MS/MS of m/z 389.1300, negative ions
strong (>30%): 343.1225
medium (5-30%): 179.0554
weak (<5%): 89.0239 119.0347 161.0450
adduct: [M+HCOO]-
formula: C12H24O11
fragments: 179.0554 C6H11O6-
np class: Carbohydrates > Saccharides
groups: alcohol; glycoside
smiles: OCC(O)C(O)C(OC1OC(CO)C(O)C(O)C1O)C(O)CO
instrument: Orbitrap ID-X
collision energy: NCE 15
